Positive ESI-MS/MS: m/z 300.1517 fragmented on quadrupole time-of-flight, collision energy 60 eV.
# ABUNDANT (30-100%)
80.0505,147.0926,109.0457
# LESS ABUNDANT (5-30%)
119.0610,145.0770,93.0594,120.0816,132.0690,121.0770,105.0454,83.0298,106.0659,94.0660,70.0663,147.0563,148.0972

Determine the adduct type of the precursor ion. [M+H]+. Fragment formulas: 147.0563 C8H7N2O+; 109.0457 C7H6F+; 70.0663 C4H8N+. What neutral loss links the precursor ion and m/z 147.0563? C9H12FN. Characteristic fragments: 109.0457 = fluorobenzyl; 70.0663 = pyrrolinium (proline/pyrrolidine immonium). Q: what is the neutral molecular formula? C17H18FN3O. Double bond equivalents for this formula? 10. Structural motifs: urea; benzene ring; pyridine; pyrrolidine; aryl fluoride. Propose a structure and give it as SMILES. N1(C(=O)NCc2ccccc2F)CCCC1c1ccncc1.
